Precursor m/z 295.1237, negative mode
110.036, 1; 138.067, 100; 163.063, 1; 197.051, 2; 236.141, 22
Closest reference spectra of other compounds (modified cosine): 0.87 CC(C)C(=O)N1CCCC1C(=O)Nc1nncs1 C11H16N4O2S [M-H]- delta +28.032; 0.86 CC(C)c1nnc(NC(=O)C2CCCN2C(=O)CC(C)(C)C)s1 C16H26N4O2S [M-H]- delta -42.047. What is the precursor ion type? [M-H]-. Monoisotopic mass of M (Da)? 296.1307. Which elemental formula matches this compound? C13H20N4O2S. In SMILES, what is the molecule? CC(C)(C)CC(=O)N1CCCC1C(=O)Nc1nncs1. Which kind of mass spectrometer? Bruker timsTOF Pro 2. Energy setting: 40 eV. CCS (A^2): 170.9.
